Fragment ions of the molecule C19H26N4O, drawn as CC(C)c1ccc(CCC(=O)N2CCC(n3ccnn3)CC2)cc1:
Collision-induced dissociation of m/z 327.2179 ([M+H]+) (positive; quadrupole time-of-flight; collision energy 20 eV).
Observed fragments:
84.081;93 C5H10N+, 133.065;8 C9H9O+
153.114;27 C7H13N4+, 216.139;6 C14H18NO+
258.185;80 C17H24NO+, 327.218;100 C19H27N4O+
CCS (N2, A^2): 174.1
